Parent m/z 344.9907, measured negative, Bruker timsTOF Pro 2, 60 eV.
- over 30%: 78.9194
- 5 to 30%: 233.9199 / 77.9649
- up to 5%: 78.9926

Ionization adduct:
[M-H]-
Which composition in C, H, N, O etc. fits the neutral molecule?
C12H15BrN2O3S
Which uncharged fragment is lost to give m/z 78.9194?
C12H14N2O3S
Anyone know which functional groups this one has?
amide, sulfonamide, benzene ring, aryl bromide
Output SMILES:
O=C(CCNS(=O)(=O)c1ccccc1Br)NC1CC1
